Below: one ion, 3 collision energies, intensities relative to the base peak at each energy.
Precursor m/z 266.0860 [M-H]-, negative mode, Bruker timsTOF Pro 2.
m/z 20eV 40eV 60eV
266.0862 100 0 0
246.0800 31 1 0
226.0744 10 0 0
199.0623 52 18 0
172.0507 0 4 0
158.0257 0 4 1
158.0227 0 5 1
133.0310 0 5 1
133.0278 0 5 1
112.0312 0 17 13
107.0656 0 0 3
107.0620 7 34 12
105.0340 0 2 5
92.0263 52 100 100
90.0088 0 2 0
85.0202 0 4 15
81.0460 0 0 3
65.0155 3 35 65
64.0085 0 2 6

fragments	246.0800 C11H9FN5O-, 226.0744 C11H8N5O-, 199.0623 C10H7N4O-, 112.0312 C4H3FN3-
formula	C11H11F2N5O
smiles	c1c(NC(=O)c2cc(C3CC3)[nH]n2)cnn1C(F)F
